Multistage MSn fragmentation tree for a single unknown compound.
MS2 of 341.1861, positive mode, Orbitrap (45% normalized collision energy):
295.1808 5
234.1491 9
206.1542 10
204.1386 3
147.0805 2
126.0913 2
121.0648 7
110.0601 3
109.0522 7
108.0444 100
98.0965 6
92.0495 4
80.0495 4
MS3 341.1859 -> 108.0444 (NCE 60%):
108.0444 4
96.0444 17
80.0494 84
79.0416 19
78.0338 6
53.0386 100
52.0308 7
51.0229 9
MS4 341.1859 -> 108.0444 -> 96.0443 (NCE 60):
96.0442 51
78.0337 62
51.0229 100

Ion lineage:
C20H25N2O3+ -(C14H19NO2)-> C6H6NO+ -(C)-> C5H6NO+
Adduct: [M+H]+
Formula: C20H24N2O3
Smiles: COc1ccc(CC2CCN(C(=O)C(O)c3cccnc3)CC2)cc1
